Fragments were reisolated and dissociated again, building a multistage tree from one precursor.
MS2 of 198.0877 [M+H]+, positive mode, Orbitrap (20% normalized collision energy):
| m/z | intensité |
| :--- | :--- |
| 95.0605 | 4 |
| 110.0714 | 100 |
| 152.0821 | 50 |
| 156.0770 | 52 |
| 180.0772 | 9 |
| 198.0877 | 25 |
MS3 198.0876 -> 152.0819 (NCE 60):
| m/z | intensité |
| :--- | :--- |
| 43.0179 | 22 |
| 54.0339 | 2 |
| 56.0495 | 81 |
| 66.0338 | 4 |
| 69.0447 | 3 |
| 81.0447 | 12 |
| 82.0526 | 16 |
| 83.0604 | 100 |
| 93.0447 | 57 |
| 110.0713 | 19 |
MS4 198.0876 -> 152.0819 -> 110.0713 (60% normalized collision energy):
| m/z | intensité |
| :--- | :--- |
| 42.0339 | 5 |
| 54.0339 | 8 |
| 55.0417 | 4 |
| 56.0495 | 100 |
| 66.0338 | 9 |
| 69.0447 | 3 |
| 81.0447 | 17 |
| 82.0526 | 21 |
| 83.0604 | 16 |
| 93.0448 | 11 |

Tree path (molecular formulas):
C8H12N3O3+ -(CH2O2)-> C7H10N3O+ -(C2H2O)-> C5H8N3+
{"formula": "C8H11N3O3", "class": "Organic acids and derivatives > Carboxylic acids and derivatives > Amino acids, peptides, and analogues", "smiles": "O=C(O)C(Cc1cnc[nH]1)NC(C)=O", "name": "N-Acetyl-L-histidine", "reported_from": "Caenorhabditis elegans"}
